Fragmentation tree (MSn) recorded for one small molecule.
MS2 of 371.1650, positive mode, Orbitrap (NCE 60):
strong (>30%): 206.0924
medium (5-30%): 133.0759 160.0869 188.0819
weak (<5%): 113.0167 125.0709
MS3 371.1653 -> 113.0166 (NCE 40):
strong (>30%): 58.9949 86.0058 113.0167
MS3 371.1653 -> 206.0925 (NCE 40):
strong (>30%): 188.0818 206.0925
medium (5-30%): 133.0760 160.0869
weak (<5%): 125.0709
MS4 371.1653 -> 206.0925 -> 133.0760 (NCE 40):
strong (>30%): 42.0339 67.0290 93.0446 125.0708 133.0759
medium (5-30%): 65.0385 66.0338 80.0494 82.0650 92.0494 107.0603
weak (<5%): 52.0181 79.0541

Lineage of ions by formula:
C18H23N6OS+ -(C14H18N4O)-> C4H5N2S+
Question: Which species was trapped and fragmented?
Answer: [M+H]+
Question: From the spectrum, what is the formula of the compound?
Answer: C18H22N6OS
Question: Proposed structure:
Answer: Cc1cc(C)n2nc(C)c(C(=O)NC3CCN(c4nccs4)CC3)c2n1
